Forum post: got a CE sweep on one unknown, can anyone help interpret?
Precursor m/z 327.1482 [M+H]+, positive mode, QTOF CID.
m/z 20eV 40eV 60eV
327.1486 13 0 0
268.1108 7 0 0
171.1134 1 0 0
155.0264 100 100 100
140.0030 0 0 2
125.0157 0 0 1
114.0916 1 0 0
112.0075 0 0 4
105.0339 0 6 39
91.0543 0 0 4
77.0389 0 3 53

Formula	C16H23ClN2O3
Smiles	CNC(=O)C1(COC)CCCN1Cc1ccc(OC)c(Cl)c1
